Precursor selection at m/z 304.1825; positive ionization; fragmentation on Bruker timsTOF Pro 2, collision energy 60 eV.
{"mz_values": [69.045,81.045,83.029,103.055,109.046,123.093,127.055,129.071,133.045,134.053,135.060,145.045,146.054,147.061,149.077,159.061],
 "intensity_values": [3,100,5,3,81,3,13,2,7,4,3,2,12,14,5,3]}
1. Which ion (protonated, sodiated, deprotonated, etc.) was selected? [M+H]+
2. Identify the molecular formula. C17H22FN3O
3. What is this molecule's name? 5-(4-fluorophenyl)-1-{[1-(propan-2-yl)-1H-imidazol-2-yl]methyl}pyrrolidin-3-ol
4. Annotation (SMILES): CC(C)n1ccnc1CN1CC(O)CC1c1ccc(F)cc1
